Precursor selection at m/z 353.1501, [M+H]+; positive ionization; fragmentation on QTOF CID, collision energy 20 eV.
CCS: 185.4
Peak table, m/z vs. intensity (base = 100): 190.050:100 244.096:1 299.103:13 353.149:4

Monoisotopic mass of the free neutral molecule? 352.1423
Peak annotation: 299.103 C16H15N2O4+, 190.050 C10H8NO3+
Identify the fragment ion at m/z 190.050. C10H8NO3+
Composition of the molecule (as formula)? C20H20N2O4
Count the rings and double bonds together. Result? 12
Detected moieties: amide, carbamate, benzene ring
Candidate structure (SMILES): O=C(Nc1ccccc1OCC1CC1)c1cccc(N2CCOC2=O)c1
